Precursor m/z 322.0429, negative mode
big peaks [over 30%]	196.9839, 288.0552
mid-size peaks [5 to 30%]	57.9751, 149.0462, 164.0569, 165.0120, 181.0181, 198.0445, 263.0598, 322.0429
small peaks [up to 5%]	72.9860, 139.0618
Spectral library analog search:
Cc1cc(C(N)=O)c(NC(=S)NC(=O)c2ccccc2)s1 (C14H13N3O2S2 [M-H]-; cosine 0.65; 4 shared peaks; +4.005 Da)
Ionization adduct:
[M-H]-
Which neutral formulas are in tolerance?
C11H9N5O7 (-0.1 ppm), C10H17Cl2F2NO4 (-0.3 ppm), C12H13N5O2S2 (-2.8 ppm), C12H19ClNO3PS (-3.1 ppm); 46 CHNOPSFCl formulas within 5 ppm
Give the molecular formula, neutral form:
C12H13N5O2S2
Label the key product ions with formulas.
198.0445 C6H8N5OS-, 196.9839 C7H5N2OS2-, 57.9751 CNS-
What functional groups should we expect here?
amide, thiophene, pyrazole
Which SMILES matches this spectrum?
Cn1nccc1C(=O)NC(=S)NNC(=O)Cc1cccs1
MS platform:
Orbitrap ID-X
Energy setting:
NCE 20%
